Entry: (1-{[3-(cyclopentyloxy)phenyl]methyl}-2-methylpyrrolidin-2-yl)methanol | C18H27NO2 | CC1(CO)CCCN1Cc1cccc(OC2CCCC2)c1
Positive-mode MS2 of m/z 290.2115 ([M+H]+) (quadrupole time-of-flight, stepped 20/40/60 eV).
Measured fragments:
77.0386 251
79.0542 88
107.0494 999
114.0916 25
175.1122 297
290.2120 876
Collision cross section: 177.4
